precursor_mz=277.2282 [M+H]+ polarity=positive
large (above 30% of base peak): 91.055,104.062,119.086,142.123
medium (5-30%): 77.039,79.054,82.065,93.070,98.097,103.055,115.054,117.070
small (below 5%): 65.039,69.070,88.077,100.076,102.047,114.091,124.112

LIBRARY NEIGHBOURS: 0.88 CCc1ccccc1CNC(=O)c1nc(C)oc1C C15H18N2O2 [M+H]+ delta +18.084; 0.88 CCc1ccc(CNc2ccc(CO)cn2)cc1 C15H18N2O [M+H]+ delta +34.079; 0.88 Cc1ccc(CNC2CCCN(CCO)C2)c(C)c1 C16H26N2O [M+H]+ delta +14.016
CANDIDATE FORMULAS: C14H29FN2O2 (-1.4 ppm), C17H28N2O (+2.8 ppm), C16H33ClO (-3.9 ppm); 6 CHNOPSFCl formulas within 10 ppm
FORMULA: C17H28N2O
FRAGMENTS: 142.123 C8H16NO+; 119.086 C9H11+; 91.055 C7H7+
SMILES: Cc1ccc(CNCC2CCN(CCO)CC2)c(C)c1
INSTRUMENT: Bruker timsTOF Pro 2
COLLISION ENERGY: 60 eV
CCS: 164.5
